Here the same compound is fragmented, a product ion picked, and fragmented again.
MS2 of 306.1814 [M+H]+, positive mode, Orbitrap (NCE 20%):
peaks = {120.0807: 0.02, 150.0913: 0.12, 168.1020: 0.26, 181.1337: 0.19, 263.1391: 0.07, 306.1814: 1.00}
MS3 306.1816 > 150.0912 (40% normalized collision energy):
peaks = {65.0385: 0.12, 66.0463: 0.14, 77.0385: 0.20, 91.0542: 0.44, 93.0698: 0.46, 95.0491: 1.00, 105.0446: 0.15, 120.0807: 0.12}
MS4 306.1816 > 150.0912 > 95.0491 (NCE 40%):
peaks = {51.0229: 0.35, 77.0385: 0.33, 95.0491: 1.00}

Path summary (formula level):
C16H24N3O3+ -(C7H12N2O2)-> C9H12NO+ -(C3H5N)-> C6H7O+
FORMULA	C16H23N3O3
SMILES	O=C(C1CC(=O)N(C)C1)N(C)Cc1ncc(C)c(OC)c1C
